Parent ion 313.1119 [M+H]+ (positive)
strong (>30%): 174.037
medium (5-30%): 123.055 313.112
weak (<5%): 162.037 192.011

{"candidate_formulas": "C10H15F3N4O4 (+0.3 ppm), C16H16N4OS (+0.5 ppm), C17H22Cl2O (-0.5 ppm); 24 CHNOPSFCl formulas within 5 ppm", "formula": "C16H16N4OS", "fragments": "174.037 C10H8NS+, 123.055 C6H7N2O+", "smiles": "Cc1cc(C(=O)NCc2cccnc2-c2ccsc2)n(C)n1", "instrument": "Orbitrap ID-X", "collision_energy": "30% (normalized)"}
